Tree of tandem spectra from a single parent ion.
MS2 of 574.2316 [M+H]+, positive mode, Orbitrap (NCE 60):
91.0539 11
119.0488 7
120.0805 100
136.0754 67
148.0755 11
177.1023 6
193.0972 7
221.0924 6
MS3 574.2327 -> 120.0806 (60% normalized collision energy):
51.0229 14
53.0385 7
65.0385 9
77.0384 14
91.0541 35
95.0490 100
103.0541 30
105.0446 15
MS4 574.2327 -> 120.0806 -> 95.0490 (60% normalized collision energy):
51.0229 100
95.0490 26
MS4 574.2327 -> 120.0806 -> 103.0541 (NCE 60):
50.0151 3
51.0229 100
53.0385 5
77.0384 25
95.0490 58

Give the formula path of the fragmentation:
C27H36N5O7S+ -(C19H26N4O7S)-> C8H10N+ -(H3N)-> C8H7+
{"formula": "C27H35N5O7S", "np_class": "Amino acids and Peptides; Small peptides", "smiles": "C(=O)(CNC(=O)CNC(=O)C(N)Cc1ccc(O)cc1)NC(Cc1ccccc1)C(=O)NC(CCSC)C(=O)O", "name": "MET-enkephalin"}
